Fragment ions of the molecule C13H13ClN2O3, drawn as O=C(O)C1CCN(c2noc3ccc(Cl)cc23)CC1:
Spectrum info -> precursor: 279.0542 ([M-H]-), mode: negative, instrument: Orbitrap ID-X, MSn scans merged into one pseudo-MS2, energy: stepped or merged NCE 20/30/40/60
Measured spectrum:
**s (above 30% of base peak)** 151.9906 165.9937
**m (5-30%)** 167.0015 65.9984 279.0537 116.0141 74.0035 124.9798 89.0032 61.0082
**w (below 5%)** 88.0192 130.0172 41.0031 65.0031
